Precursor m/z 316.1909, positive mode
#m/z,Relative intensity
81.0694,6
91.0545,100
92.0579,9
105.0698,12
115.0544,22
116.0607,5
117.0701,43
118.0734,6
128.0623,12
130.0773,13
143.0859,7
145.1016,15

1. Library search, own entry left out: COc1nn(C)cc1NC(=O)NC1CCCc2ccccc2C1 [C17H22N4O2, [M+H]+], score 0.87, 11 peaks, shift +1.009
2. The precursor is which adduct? [M+H]+
3. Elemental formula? C19H25NO3
4. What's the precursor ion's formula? C19H26NO3+
5. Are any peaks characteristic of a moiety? 91.0545 = benzyl/tropylium
6. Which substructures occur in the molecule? carboxylic acid; amide; benzene ring; pyrrolidine
7. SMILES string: C1(C(=O)N2CCC(Cc3ccccc3)C2)CCC(C(=O)O)CC1
8. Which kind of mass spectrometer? Bruker timsTOF Pro 2
9. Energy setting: 60 eV
10. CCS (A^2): 175.8
